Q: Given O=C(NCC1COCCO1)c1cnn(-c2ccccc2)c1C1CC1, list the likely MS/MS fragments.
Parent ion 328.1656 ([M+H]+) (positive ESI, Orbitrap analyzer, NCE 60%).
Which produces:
Intense (30-100%): 168.068 182.084 183.092 | Moderate (5-30%): 80.049 95.049 117.057 129.070 130.065 143.073 156.081 166.065 167.073 181.076 184.076 195.055 211.087
